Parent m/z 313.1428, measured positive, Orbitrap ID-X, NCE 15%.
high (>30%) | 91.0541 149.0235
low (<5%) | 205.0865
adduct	[M+H]+
neutral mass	312.1362
precursor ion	C19H21O4+
fragments	149.0235 C8H5O3+, 91.0541 C7H7+
diagnostic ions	91.0541 = benzyl/tropylium
formula	C19H20O4
rdbe	10
class	Benzoic acids and derivatives
groups	ester, benzene ring
smiles	CCCCOC(=O)c1ccccc1C(=O)OCc1ccccc1
name	Benzyl butyl phthalate
